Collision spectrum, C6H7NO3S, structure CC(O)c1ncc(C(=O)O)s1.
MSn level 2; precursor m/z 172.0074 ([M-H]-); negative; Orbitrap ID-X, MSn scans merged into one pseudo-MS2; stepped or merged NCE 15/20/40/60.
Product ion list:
| m/z | relative abundance |
| ----- | ----- |
| 56.980 | 100 |
| 83.991 | 12 |
| 128.017 | 51 |
